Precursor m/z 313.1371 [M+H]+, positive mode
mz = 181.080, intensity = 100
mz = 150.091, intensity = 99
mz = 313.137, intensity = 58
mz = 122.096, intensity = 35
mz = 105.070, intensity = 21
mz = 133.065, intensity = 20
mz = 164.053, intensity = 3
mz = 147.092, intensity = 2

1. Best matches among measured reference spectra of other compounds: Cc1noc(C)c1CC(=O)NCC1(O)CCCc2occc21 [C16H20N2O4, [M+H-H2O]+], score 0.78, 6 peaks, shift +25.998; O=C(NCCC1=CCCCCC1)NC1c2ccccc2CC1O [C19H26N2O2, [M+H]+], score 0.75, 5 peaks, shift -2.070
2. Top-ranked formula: C18H20N2OS
3. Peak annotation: 181.080 C9H13N2S+; 164.053 C9H10NS+; 133.065 C9H9O+; 122.096 C8H12N+; 105.070 C8H9+
4. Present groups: aniline nitrogen, thiol, benzene ring
5. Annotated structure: c1(NC(S)=NC(=O)CCc2ccccc2)cccc(C)c1C
6. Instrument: Orbitrap ID-X
7. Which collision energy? 15% (normalized)
